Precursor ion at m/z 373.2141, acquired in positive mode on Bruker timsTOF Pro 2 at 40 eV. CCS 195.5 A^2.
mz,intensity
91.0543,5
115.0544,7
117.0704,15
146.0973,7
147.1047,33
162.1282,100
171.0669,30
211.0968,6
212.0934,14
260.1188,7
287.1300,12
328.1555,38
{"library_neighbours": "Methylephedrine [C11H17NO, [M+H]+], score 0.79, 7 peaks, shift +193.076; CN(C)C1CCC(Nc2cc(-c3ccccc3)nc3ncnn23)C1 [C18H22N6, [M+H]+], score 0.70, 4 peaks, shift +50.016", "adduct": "[M+H]+", "neutral_mass": "372.2062", "formula": "C22H24N6", "neutral_losses": "C2H7N (dimethylamine or ethylamine) to 328.1555", "smiles": "CC(Nc1cc(-c2ccccc2)nc2ncnn12)C(c1ccccc1)N(C)C"}
